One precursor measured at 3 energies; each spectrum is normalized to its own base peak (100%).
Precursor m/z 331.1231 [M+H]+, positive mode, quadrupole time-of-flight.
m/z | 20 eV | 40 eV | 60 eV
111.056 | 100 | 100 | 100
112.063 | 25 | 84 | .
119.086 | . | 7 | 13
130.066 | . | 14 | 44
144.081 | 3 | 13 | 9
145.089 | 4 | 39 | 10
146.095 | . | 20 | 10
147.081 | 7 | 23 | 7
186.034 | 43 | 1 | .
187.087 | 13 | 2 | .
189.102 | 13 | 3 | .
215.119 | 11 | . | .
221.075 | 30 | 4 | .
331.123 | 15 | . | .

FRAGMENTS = 221.075 C11H13N2OS+; 189.102 C11H13N2O+; 187.087 C11H11N2O+; 119.086 C9H11+; 112.063 C5H8N2O+; 111.056 C5H7N2O+
FORMULA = C16H18N4O2S
SMILES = n1nc(C)oc1C(C)Sc1nnc(-c2c(C)cc(C)cc2C)o1
NAME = 2-{[1-(5-methyl-1,3,4-oxadiazol-2-yl)ethyl]sulfanyl}-5-(2,4,6-trimethylphenyl)-1,3,4-oxadiazole
